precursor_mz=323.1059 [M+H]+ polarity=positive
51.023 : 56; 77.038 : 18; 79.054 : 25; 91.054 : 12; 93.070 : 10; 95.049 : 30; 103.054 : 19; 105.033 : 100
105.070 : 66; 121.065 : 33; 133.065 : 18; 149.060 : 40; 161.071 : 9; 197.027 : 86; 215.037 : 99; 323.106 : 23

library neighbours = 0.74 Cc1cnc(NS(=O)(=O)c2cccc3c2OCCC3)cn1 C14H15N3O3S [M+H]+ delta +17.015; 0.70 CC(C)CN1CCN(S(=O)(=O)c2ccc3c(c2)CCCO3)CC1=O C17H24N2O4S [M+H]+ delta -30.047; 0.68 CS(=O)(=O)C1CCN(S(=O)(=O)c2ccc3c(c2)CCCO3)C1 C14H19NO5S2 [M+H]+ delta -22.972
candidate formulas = C15H18N2O4S (-0.3 ppm), C10H16ClF5N4 (+0.8 ppm), C8H13ClF2N10 (+1.5 ppm), C18H14F4O (+1.7 ppm), C11H22F3O3PS (+2.1 ppm); 35 CHNOPSFCl formulas within 5 ppm
formula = C15H18N2O4S
diagnostic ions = 91.054 = benzyl/tropylium; 77.038 = phenyl
smiles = CC(C)c1cc(NS(=O)(=O)c2cccc3c2OCCC3)no1
instrument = Orbitrap ID-X, MSn scans merged into one pseudo-MS2
collision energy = NCE 20/30/40/60 merged
